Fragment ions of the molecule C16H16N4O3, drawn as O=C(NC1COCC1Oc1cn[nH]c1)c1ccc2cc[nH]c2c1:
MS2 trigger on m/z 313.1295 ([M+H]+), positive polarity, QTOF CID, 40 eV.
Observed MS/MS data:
large (30-100%): 116.0502, 144.0451
medium (5-30%): 213.1029
small (0-5%): 89.0391
